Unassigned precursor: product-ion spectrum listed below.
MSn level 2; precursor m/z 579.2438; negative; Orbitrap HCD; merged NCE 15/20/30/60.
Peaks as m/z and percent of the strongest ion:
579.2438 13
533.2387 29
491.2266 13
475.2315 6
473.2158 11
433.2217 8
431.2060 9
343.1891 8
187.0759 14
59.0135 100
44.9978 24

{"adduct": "[M+HCOO]-", "neutral_mass": "534.2465", "precursor_ion": "C29H39O12-", "fragments": "533.2387 C28H37O10-, 59.0135 C2H3O2-, 44.9978 CHO2-", "diagnostic_ions": "59.0135 = acetate or sugar cross-ring ion", "formula": "C28H38O10", "groups": "ester; lactone; ketone; alcohol", "smiles": "C=C1CC2C3(C)C(OC(C)=O)CC(=O)OC(C)(C)C3C(O)C(OC(C)=O)C2(C)C2C(=O)OC(C)C(=O)C12C"}
